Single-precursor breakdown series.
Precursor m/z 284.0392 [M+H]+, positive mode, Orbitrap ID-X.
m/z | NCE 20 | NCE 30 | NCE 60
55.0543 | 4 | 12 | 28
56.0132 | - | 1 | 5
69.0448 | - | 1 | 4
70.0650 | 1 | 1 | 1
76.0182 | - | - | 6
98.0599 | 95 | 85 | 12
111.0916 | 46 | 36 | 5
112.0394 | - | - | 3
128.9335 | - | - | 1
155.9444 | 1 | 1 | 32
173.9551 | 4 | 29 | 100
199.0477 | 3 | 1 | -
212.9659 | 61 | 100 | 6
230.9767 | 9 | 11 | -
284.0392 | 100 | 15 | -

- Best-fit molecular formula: C11H14BrN3O
- Which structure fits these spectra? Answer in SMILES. CN(C(=O)N1CCCC1)c1ccc(Br)cn1
